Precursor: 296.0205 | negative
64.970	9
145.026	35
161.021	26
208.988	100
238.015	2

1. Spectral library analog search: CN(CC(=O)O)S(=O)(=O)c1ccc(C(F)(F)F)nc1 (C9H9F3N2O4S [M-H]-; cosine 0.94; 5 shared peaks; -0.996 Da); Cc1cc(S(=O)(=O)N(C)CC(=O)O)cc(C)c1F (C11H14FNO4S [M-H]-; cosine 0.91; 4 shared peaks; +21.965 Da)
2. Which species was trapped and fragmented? [M-H]-
3. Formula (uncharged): C10H10F3NO4S
4. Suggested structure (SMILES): CN(CC(=O)O)S(=O)(=O)c1ccc(C(F)(F)F)cc1
5. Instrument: Orbitrap ID-X
6. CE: NCE 30%
